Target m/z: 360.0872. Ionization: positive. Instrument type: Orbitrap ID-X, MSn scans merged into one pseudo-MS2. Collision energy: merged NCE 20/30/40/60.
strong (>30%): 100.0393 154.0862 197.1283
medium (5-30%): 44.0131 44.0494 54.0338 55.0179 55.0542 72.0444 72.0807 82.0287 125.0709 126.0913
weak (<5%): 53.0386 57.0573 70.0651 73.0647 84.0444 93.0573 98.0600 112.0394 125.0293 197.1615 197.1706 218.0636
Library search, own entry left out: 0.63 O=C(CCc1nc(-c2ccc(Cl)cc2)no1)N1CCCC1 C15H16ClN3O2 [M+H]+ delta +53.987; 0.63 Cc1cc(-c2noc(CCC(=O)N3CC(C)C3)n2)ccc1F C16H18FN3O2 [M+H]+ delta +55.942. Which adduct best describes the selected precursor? [M+H]+. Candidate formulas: C13H21Cl2F2N3S (-0.6 ppm), C16H16F3NO3S (-1.0 ppm), C15H19Cl2N3O3 (-1.2 ppm), C12H15FN5O5P (+1.2 ppm), C19H15F2NO2S (+2.1 ppm); 57 CHNOPSFCl formulas within 5 ppm. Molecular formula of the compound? C15H19Cl2N3O3. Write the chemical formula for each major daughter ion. 197.1283 C10H17N2O2+; 154.0862 C8H12NO2+; 126.0913 C7H12NO+; 100.0393 C4H6NO2+; 72.0807 C4H10N+; 55.0542 C4H7+; 55.0179 C3H3O+; 44.0494 C2H6N+. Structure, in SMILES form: CN1CC(C(=O)NC(C)(C)COc2ncc(Cl)cc2Cl)CC1=O.
